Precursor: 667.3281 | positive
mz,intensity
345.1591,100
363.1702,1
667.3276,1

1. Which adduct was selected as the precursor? [2M+Na]+
2. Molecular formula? C17H23FN2O3
3. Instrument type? Bruker timsTOF Pro 2
4. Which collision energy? 20/40/60 eV combined
5. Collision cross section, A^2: 257.4
